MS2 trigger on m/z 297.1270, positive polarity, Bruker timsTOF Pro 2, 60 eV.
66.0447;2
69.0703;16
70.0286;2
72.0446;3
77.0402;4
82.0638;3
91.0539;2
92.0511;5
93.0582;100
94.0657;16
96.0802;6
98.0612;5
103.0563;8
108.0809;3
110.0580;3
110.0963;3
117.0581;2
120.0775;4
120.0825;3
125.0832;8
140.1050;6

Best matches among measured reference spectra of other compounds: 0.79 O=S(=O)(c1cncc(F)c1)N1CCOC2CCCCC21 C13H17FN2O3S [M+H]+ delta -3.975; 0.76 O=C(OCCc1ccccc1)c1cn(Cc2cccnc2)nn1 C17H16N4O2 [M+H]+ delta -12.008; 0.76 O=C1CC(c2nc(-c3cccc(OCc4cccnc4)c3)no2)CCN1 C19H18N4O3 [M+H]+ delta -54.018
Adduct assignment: [M+H]+
Which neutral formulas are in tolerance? C14H20N2O3S (+0.9 ppm), C10H19F2N4O2P (-5.6 ppm), C6H16F4N6O3 (-7.7 ppm), C10H22ClN4O2P (+9.6 ppm); 35 CHNOPSFCl formulas within 10 ppm
From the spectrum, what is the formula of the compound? C14H20N2O3S
Assigned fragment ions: 125.0832 C7H11NO+; 96.0802 C6H10N+; 94.0657 C6H8N+; 93.0582 C6H7N+; 69.0703 C5H9+
Predicted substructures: amide; aniline nitrogen; sulfonamide; benzene ring
Structure, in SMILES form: c1(NS(=O)(=O)CCNC(=O)C(C)C2CC2)ccccc1
